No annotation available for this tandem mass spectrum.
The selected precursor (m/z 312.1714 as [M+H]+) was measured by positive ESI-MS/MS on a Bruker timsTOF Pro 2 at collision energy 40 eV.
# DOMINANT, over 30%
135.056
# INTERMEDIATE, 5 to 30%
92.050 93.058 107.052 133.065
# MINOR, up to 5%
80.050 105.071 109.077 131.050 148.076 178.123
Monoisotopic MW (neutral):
311.1634
Ion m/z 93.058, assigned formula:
C6H7N+
Give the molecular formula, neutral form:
C18H21N3O2
Substructures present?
urea; benzene ring; pyridine
Give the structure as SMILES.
CCOc1ccc(C2CC2NC(=O)NCc2cccnc2)cc1
